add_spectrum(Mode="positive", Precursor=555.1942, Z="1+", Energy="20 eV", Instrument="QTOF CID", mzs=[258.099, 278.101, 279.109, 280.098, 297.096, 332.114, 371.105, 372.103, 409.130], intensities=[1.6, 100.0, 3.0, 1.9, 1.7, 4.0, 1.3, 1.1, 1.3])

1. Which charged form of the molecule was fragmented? [2M+H]+
2. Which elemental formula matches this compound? C12H14F3NO3
